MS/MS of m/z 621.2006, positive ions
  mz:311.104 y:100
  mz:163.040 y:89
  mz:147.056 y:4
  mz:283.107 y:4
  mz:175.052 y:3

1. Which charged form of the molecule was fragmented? [2M+H]+
2. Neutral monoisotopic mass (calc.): 310.0954
3. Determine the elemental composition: C17H14N2O4
4. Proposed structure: O=C1CN(C(=O)c2cccc3c2OCCO3)c2ccccc2N1
5. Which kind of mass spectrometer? Bruker timsTOF Pro 2
6. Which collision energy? 20/40/60 eV combined
7. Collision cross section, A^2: 230.5
